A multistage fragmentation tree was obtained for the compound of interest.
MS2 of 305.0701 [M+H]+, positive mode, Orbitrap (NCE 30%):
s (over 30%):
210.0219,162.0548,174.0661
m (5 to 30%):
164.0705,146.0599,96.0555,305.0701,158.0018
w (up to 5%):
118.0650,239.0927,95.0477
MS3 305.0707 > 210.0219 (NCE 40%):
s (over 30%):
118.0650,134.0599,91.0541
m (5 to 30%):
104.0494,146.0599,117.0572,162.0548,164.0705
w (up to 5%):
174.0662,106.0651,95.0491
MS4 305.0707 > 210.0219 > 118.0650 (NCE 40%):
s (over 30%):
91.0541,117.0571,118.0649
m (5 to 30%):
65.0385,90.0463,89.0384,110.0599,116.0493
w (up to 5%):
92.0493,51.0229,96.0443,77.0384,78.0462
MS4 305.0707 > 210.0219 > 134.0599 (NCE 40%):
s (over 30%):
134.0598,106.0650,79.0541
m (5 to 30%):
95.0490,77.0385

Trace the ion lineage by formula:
C13H13N4O3S+ -(C4H5N3)-> C9H8NO3S+ -(CO3S)-> C8H8N+
C13H13N4O3S+ -(C4H5N3)-> C9H8NO3S+ -(CO2S)-> C8H8NO+
Formula: C13H12N4O3S
Smiles: O=C1CCc2cc(S(=O)(=O)Nc3cccnn3)ccc2N1
